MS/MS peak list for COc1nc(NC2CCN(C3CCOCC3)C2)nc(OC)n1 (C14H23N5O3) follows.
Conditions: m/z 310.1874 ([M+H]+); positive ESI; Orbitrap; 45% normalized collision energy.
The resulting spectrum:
310.1874 100 C14H24N5O3+
238.1300 10 C10H16N5O2+
226.1300 77 C9H16N5O2+
209.1035 56 C9H13N4O2+
197.1033 32 C8H13N4O2+
181.0720 19 C7H9N4O2+
171.0877 21 C6H11N4O2+
157.0720 35 C5H9N4O2+
154.1225 21 C9H16NO+
132.0766 9
110.0963 48 C7H12N+
85.0646 9 C5H9O+
84.0807 27 C5H10N+
82.0650 97 C5H8N+
70.0650 91 C4H8N+
68.0493 9 C4H6N+
67.0541 34 C5H7+
57.0699 20 C4H9+
55.0542 30 C4H7+
43.0179 15 C2H3O+
